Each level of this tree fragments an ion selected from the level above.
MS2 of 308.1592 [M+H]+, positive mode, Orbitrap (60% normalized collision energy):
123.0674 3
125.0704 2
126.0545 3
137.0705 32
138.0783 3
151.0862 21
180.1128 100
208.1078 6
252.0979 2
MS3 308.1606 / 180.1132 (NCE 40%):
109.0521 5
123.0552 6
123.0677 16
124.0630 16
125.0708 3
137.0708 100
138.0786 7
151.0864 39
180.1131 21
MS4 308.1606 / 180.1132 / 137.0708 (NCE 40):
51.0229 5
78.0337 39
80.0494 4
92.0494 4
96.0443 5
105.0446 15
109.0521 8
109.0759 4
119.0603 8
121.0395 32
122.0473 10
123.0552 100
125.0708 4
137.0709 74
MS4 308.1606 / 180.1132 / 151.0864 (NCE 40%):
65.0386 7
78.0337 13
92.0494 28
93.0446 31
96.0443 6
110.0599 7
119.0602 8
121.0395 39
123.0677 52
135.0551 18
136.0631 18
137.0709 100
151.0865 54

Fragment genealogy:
C15H22N3O4+, minus C6H8O3 gives C9H14N3O+, minus C2H5N gives C7H9N2O+
C15H22N3O4+, minus C6H8O3 gives C9H14N3O+, minus CH3N gives C8H11N2O+
FORMULA	C15H21N3O4
NAME	Tert-butyl 4-(2-methoxypyridin-4-yl)-3-oxopiperazine-1-carboxylate
SMILES	COc1cc(N2CCN(C(=O)OC(C)(C)C)CC2=O)ccn1
